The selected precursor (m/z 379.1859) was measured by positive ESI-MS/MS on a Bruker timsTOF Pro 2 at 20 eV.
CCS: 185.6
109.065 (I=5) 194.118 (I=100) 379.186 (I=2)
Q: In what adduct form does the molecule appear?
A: [M+H]+
Q: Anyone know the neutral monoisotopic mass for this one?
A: 378.1777
Q: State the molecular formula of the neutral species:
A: C20H27FN2O2S
Q: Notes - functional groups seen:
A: amide; lactam; thioether; benzene ring; aryl fluoride
Q: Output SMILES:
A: CSCc1cc(F)ccc1CNC(=O)C1CCCCC1N1CCCC1=O
